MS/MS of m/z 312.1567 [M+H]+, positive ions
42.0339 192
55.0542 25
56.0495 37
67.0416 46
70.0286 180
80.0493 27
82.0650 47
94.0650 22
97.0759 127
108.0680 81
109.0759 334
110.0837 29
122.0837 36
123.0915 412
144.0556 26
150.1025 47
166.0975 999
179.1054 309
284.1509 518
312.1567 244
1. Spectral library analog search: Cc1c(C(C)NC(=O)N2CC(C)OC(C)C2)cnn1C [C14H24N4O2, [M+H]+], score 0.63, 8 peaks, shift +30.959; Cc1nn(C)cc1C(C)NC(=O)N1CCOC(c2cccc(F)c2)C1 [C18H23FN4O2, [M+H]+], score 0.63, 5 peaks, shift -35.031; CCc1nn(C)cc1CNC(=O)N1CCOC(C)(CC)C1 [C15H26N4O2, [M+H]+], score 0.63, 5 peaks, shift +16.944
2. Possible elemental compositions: C15H17N7O (-0.1 ppm), C13H26ClNO5 (-1.7 ppm), C12H18FN7O2 (-3.8 ppm), C10H17F4N7 (+4.1 ppm), C14H21N3O5 (+4.2 ppm); 17 CHNOPSFCl formulas within 5 ppm
3. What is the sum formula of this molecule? C15H17N7O
4. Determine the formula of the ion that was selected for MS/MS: C15H18N7O+
5. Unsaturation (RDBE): 11
6. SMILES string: Cc1cc(C)n(CCNC(=O)c2nnn(-c3ccccc3)n2)n1
7. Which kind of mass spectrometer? Orbitrap ID-X, MSn scans merged into one pseudo-MS2
8. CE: stepped or merged NCE 15/20/30/40/60
